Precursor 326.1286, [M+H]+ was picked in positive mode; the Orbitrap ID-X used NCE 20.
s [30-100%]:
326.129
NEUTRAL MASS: 325.1215
FORMULA: C21H15N3O
